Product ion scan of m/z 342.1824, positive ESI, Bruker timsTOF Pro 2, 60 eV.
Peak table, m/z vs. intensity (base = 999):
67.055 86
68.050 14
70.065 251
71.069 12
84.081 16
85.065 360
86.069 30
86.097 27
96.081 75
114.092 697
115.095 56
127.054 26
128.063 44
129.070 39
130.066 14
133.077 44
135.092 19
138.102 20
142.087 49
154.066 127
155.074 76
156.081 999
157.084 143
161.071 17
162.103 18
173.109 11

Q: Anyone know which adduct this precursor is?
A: [M+H]+
Q: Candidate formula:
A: C19H23N3O3
Q: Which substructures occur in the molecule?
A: amide, lactam, alcohol, benzene ring, pyridine
Q: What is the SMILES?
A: O=C(CN1CCCCC(O)C1=O)NCCc1cccc2cccnc12
Q: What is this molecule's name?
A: 2-(3-hydroxy-2-oxoazepan-1-yl)-N-[2-(quinolin-8-yl)ethyl]acetamide
